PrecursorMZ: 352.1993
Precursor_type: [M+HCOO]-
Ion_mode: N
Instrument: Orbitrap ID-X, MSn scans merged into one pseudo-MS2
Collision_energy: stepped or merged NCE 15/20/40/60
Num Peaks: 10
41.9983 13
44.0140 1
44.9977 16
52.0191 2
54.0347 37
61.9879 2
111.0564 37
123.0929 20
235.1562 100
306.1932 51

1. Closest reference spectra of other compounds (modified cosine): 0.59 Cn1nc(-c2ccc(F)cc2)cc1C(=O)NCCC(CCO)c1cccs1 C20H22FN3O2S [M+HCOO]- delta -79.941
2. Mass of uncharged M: 307.2008
3. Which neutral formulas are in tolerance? C15H25N5O2 (+0.9 ppm), C15H33NOS2 (+2.4 ppm), C12H26FN5O3 (-2.8 ppm), C10H26ClN9 (+3.7 ppm), C13H30N3O3P (-4.5 ppm)
4. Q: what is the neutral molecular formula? C15H25N5O2
5. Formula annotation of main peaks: 306.1932 C15H24N5O2-, 235.1562 C12H19N4O-, 111.0564 C5H7N2O-
6. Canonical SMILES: CCNC(=O)N1CCC(NC(=O)c2cc(C(C)C)nn2C)C1
